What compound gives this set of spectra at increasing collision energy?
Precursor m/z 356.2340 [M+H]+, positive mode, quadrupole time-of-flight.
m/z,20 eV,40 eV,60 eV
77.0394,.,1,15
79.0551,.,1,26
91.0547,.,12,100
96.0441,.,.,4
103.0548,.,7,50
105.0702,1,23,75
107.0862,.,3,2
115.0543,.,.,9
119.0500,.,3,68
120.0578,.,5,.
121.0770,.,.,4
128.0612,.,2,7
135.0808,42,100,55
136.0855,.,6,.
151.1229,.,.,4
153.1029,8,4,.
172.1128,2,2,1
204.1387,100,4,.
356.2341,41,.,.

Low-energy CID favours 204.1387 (C13H18NO+), whereas high-energy CID favours 91.0547 (C7H7+).
Fragments: 204.1387 C13H18NO+; 135.0808 C9H11O+; 119.0500 C8H7O+; 105.0702 C8H9+; 103.0548 C8H7+; 91.0547 C7H7+; 79.0551 C6H7+; 77.0394 C6H5+
Formula: C21H29N3O2
Smiles: COCc1ccc(CN2CCC(Oc3ccnc(CN(C)C)c3)C2)cc1
Name: ({4-[(1-{[4-(methoxymethyl)phenyl]methyl}pyrrolidin-3-yl)oxy]pyridin-2-yl}methyl)dimethylamine
